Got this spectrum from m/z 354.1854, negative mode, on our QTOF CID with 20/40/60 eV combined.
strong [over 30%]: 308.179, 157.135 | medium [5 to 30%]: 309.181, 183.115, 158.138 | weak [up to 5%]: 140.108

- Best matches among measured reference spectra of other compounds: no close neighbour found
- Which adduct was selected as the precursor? [M+HCOO]-
- What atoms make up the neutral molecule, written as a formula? C16H24FN3O2
- formula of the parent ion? C17H25FN3O4-
- Assigned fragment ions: 308.179 C16H23FN3O2-; 157.135 C8H17N2O-; 140.108 C8H14NO-
- Identify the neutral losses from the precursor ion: CH2O2 (formic acid from the adduct) to 308.179
- Groups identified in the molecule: amide, urea, benzene ring, aryl fluoride
- Resolved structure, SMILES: CCCNC(=O)C(CCC)NC(=O)NCc1ccc(F)cc1
